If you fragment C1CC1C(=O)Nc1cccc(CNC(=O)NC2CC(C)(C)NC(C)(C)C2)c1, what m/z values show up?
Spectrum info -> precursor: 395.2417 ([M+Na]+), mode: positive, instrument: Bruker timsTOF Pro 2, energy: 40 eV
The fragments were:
95.087 7 C7H11+
213.096 4
237.071 2
239.079 100 C12H12N2NaO2+
240.076 5
240.088 2 C14H12N2O2+
395.242 46 C21H32N4NaO2+
Ion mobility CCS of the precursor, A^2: 206.0
